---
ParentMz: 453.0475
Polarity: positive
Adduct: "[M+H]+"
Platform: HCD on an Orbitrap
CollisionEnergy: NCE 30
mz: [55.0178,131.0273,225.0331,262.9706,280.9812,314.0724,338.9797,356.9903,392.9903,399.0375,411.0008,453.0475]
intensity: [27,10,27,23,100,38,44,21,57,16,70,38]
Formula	C19H21BrN2O4S
Smiles	COc1ccc(Br)cc1C1C(C(=O)OC(C)C)=C(C)N=C2SCCC(=O)N21
